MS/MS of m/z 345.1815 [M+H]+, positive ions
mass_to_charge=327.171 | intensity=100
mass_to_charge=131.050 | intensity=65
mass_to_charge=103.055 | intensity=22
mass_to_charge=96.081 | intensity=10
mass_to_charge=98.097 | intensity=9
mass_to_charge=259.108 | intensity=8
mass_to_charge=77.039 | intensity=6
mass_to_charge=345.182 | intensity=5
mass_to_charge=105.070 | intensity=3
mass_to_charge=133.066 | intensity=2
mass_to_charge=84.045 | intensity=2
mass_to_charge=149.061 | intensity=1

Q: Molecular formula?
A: C19H24N2O4
Q: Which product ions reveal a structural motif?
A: 77.039 = phenyl
Q: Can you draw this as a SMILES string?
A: O=C(O)c1ccc(CCNC(=O)C2CC(=O)N(C3CCCC3)C2)cc1
Q: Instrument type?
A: Bruker timsTOF Pro 2
Q: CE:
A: 20/40/60 eV combined
Q: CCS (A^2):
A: 176.4
